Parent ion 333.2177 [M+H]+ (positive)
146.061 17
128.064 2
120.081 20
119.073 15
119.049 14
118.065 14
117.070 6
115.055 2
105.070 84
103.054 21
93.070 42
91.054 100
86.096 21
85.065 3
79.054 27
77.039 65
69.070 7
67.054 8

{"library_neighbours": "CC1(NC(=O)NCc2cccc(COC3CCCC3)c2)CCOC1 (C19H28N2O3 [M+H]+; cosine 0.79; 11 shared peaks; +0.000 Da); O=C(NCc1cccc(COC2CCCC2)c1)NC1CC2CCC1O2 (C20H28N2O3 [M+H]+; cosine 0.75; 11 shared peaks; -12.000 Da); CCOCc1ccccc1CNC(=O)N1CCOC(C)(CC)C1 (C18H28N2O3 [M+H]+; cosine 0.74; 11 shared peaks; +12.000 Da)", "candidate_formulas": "C19H28N2O3 (+1.3 ppm), C17H30F2N2S (+1.9 ppm), C14H28F4N2O2 (+5.2 ppm), C19H31ClF2 (+6.6 ppm), C14H26F2N6O (-9.6 ppm); 18 CHNOPSFCl formulas within 10 ppm", "formula": "C19H28N2O3", "fragments": "105.070 C8H9+, 93.070 C7H9+, 91.054 C7H7+, 79.054 C6H7+, 77.039 C6H5+", "groups": "urea, benzene ring", "smiles": "c1cc(COC2CCOCC2)ccc1CNC(=O)NC(C)C1CC1", "instrument": "Bruker timsTOF Pro 2", "collision_energy": "60 eV", "ccs": "189.3"}
